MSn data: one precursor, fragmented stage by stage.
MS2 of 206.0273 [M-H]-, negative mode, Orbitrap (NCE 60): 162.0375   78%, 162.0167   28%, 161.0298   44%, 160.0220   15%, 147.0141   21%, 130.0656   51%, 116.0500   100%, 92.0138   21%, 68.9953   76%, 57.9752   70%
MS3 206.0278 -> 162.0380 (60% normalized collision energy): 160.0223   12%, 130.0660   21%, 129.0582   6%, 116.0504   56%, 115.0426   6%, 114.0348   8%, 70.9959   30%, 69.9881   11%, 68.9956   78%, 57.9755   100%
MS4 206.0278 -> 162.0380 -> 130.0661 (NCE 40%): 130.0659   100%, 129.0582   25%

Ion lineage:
C10H8NO2S- -(CO2)-> C9H8NS- -(S)-> C9H8N-
1. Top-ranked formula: C10H9NO2S
2. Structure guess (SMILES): Cc1c(C(=O)O)sc2nc(C)ccc12
